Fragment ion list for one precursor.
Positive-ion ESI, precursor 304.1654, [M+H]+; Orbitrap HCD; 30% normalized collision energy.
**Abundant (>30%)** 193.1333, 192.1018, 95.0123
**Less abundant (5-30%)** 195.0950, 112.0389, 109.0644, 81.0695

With [M+H]+ as the ion type, we get M = 304.1654 - 1.0073 = 303.1581.
Considering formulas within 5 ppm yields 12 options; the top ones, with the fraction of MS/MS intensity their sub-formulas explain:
C16H21N3O3 -0.6 ppm, 96%
C11H22ClN7O +2.3 ppm, 96%
C10H22N7O2P +2.8 ppm, 96%
C9H18FN9O2 +4.5 ppm, 96%
Result: C16H21N3O3 (-0.6 ppm, RDBE 8). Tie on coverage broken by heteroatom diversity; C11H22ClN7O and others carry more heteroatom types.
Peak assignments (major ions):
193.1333 C11H17N2O+, loss of C5H5NO2
192.1018 C11H14NO2+, loss of C5H8N2O
112.0389 C5H6NO2+, loss of C11H16N2O
95.0123 C5H3O2+, loss of C11H19N3O
81.0695 C6H9+, loss of C10H13N3O3
Fragment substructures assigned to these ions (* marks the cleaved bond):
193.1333 *C1(c2nc(C(C)C)no2)CCCCC1
192.1018 *C1(NC(=O)c2ccoc2)CCCCC1
112.0389 *NC(=O)c1ccoc1
95.0123 *C(=O)c1ccoc1
The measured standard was N-{1-[3-(PROPAN-2-YL)-1,2,4-OXADIAZOL-5-YL]CYCLOHEXYL}FURAN-3-CARBOXAMIDE (C16H21N3O3), SMILES CC(C)c1noc(C2(NC(=O)c3ccoc3)CCCCC2)n1.
